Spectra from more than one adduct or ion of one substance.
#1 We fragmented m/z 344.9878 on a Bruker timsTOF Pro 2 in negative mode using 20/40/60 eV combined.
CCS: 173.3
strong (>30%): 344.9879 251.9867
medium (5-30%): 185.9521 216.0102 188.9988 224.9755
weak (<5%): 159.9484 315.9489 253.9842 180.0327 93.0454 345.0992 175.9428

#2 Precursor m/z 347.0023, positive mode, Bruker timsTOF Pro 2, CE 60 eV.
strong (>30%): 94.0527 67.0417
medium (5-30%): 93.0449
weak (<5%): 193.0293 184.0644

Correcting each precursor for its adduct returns 345.9951 from 344.9878 as [M-H]-, 345.9950 from 347.0023 as [M+H]+.
FORMULA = C13H12Cl2N2O3S
FRAGMENTS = from the [M+H]+ precursor, 94.0527 C5H6N2+, 93.0449 C5H5N2+
SMILES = CCOc1cc(Cl)c(S(=O)(=O)Nc2cccnc2)cc1Cl
